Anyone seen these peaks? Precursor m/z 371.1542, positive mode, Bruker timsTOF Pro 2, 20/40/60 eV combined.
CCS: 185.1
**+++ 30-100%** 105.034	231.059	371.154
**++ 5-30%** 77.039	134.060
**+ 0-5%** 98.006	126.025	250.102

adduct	[M+H]+
formula	C19H22N4O2S
precursor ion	C19H23N4O2S+
fragments	231.059 C12H11N2OS+, 105.034 C7H5O+, 77.039 C6H5+
diagnostic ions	105.034 = benzoyl, 77.039 = phenyl
smiles	O=C(NCc1nc(CN2CCN3C(=O)CCC3C2)cs1)c1ccccc1
